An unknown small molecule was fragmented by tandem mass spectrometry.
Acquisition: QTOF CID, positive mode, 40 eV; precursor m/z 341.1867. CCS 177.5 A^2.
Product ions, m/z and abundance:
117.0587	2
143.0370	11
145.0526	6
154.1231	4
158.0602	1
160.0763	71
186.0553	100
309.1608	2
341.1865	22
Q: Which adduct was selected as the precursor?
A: [M+H]+
Q: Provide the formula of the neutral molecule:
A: C20H24N2O3
Q: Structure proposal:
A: COc1cnc2ccccc2c1C(=O)N1CCCC2(CCCOC2)C1
Q: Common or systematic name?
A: 8-(3-methoxyquinoline-4-carbonyl)-2-oxa-8-azaspiro[5.5]undecane
